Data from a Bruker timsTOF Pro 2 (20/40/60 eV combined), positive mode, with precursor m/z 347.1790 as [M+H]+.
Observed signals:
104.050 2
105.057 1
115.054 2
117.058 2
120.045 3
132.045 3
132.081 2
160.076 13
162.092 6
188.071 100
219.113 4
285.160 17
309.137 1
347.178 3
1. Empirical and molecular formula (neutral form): C19H26N2O2S
2. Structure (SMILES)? CCSC1CCC(N(C)C(=O)c2ccc(N3CCCC3=O)cc2)C1
